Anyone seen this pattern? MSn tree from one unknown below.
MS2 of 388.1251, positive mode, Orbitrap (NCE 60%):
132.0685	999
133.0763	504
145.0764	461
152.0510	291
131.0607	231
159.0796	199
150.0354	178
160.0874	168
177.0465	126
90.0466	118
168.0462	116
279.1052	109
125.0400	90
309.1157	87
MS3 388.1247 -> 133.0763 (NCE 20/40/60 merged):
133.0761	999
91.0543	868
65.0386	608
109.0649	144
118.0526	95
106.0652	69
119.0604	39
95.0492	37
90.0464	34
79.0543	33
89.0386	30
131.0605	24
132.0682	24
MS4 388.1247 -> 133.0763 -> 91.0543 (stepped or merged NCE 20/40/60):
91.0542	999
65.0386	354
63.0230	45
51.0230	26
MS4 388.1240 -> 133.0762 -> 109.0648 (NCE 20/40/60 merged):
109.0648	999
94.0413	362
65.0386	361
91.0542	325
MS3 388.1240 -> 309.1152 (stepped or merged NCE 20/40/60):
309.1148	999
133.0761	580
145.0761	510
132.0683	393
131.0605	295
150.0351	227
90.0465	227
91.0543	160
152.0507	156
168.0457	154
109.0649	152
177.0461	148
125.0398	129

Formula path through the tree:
C18H19FN5O2S+ -(CH5NOS)-> C17H14FN4O+
1. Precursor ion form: [M+H]+
2. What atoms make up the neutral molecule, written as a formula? C18H18FN5O2S
3. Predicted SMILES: COc1cc(F)ccc1-c1ncnc(Nc2cccc(CS(C)(=N)=O)c2)n1
4. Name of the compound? Atuveciclib
